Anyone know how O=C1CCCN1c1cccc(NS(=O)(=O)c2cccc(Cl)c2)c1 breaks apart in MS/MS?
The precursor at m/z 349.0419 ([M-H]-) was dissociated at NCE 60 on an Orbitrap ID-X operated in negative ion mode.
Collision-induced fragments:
349.0414 <7%> "C16H14ClN2O3S-"
285.0794 <7%>
200.0265 <6%>
175.0870 <100%> "C10H11N2O-"
174.9619 <3%> "C6H4ClO2S-"
174.0792 <21%> "C10H10N2O-"
126.9951 <5%>
90.0344 <4%> "C6H4N-"
84.0450 <3%> "C4H6NO-"
